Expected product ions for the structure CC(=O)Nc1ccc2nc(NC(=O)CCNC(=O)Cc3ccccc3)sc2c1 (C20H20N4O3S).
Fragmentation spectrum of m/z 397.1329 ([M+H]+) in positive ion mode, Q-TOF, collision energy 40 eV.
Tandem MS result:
• [72.045]=0.065 (C3H6NO+)
• [91.054]=0.101 (C7H7+)
• [120.081]=0.086 (C8H10N+)
• [136.076]=0.040 (C8H10NO+)
• [148.076]=0.063 (C9H10NO+)
• [166.044]=0.052 (C7H8N3S+)
• [190.087]=0.047 (C11H12NO2+)
• [208.054]=1.000 (C9H10N3OS+)
• [210.052]=0.066
• [220.055]=0.056 (C10H10N3OS+)
• [262.065]=0.065
Collision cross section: 201.7
